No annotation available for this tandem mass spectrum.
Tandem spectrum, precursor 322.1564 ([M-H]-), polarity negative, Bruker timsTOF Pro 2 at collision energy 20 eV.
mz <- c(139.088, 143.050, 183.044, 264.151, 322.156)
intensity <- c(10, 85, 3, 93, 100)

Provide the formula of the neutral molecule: C19H21N3O2. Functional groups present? amide, benzene ring, pyrazole. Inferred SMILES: CC(C)Cn1nccc1NC(=O)COc1ccc2ccccc2c1.
